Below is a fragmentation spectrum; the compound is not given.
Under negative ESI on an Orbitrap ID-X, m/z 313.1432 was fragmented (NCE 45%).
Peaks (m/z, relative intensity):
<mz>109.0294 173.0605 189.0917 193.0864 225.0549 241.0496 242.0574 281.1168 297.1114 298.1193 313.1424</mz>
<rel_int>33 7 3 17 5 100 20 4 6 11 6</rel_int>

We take [M-H]-, so the intact neutral weighs 313.1432 + 1.0073 = 314.1505 Da.
Against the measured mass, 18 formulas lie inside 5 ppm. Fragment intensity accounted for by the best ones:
C13H23N4O3P -1.0 ppm, 100%
C14H23ClN4O2 -1.5 ppm, 96%
C17H24F2OS -3.6 ppm, 79%
C19H22O4 -4.2 ppm, 100%
Equal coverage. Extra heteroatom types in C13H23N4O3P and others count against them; C19H22O4 stands (-4.2 ppm, RDBE 9).
Fragment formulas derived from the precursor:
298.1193 C18H18O4-, loss of a methyl radical (CH3)
297.1114 C18H17O4-, loss of CH4
281.1168 C18H17O3-, loss of methanol (CH4O)
242.0574 C14H10O4-, loss of C5H11
241.0496 C14H9O4-, loss of C5H12
225.0549 C14H9O3-, loss of C5H12O
109.0294 C6H5O2-, loss of C13H16O2
Result: (+)-(7'S,8S,8'S)-3',4,4'-trihydroxy-5-methoxy-2,7'-cyclolignan | C19H22O4 | COc1cc2c(cc1O)C(c1ccc(O)c(O)c1)C(C)C(C)C2
Biosynthetic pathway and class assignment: Shikimates and Phenylpropanoids; Lignans
